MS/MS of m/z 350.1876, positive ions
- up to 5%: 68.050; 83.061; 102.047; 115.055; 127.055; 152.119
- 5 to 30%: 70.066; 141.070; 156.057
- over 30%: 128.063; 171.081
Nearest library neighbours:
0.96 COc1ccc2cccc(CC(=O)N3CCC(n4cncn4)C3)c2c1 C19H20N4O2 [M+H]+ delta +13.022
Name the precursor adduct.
[M+H]+
Formulas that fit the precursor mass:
C15H28ClF4NO (+2.2 ppm), C21H23N3O2 (+3.7 ppm), C18H24F5N (-7.4 ppm); 38 CHNOPSFCl formulas within 10 ppm
Based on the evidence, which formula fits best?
C21H23N3O2
For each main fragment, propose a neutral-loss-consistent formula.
171.081 C12H11O+; 156.057 C9H6N3+; 128.063 C10H8+
Which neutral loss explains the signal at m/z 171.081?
C9H13N3O
Structure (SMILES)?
c1nn(C2CCN(C(=O)Cc3cccc4ccc(OC)cc34)C2)cc1C
MS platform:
Bruker timsTOF Pro 2
Collision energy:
60 eV
CCS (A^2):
178.9
